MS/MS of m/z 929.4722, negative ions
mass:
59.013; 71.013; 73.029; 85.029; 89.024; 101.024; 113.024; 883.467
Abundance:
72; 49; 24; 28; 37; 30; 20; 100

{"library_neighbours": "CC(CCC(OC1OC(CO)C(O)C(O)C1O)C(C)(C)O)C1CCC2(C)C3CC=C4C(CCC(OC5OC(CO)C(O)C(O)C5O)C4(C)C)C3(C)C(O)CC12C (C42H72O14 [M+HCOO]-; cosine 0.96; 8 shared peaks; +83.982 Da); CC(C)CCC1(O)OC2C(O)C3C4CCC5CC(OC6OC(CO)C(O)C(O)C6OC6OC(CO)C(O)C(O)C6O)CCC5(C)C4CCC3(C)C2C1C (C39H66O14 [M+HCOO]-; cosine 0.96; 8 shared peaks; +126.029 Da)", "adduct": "[M+HCOO]-", "formula": "C45H72O17", "precursor_ion": "C46H73O19-", "diagnostic_ions": "113.024 = hexuronic-acid or hexose ring fragment, 59.013 = acetate or sugar cross-ring ion", "class": "Lipids and lipid-like molecules > Steroids and steroid derivatives > Steroidal glycosides", "np_class": "Terpenoids > Steroids", "name": "Pennogenin 3-O-beta-chacotrioside", "smiles": "CC1CCC2(OC1)OC1CC3C4CC=C5CC(OC6OC(CO)C(OC7OC(C)C(O)C(O)C7O)C(O)C6OC6OC(C)C(O)C(O)C6O)CCC5(C)C4CCC3(C)C1(O)C2C", "main_genus": "Trillium", "instrument": "Orbitrap ID-X", "collision_energy": "NCE 15/20/60 merged"}
